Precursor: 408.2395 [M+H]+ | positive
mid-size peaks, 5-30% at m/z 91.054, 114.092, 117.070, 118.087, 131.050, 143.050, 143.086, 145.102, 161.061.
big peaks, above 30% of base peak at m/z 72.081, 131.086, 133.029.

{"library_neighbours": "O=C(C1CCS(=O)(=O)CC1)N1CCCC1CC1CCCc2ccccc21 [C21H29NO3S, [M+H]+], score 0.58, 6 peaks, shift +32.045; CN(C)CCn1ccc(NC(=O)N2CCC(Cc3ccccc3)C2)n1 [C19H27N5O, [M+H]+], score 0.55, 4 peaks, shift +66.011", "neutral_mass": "407.2308", "formula": "C22H33NO6", "precursor_ion": "C22H34NO6+", "fragments": "133.029 C8H5O2+; 131.086 C10H11+; 72.081 C4H10N+", "class": "Naphthofurans", "smiles": "CC(=O)NC(C(=O)OC1CCC(C)(C)C2CC=C3C(=O)OCC3(O)C12C)C(C)C", "name": "Berkedrimane B", "reported_from": "Penicillium solitum", "instrument": "Orbitrap ID-X", "collision_energy": "60% (normalized)"}
